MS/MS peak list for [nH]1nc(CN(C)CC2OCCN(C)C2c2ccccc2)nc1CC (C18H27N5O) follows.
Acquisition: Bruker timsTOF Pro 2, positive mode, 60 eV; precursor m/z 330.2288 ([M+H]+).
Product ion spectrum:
peaks = {110.0722: (1.00, "C5H8N3+"), 118.0662: (0.26, "C8H8N+"), 146.0973: (0.13, "C10H12N+"), 153.1151: (0.12, "C7H13N4+"), 91.0552: (0.05, "C7H7+"), 86.0614: (0.04, "C4H8NO+"), 99.0689: 0.04, 128.0828: 0.02}
